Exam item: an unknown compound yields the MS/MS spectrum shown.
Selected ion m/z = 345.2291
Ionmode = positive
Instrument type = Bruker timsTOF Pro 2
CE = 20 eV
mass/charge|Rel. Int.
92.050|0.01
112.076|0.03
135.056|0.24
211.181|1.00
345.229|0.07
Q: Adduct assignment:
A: [M+H]+
Q: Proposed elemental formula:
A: C19H28N4O2
Q: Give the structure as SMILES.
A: O=C(NC1CCCCC1)C1CCN(C(=O)NCc2ccccn2)CC1
